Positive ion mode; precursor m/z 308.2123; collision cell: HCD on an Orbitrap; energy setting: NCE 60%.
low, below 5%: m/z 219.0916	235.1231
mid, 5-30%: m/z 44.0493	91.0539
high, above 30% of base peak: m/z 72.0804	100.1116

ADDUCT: [M+H]+
FORMULA: C20H25N3
SMILES: c1ccccc1Cc1nc2ccccc2n1CCN(CC)CC
NAME: RL4C6UA9R2
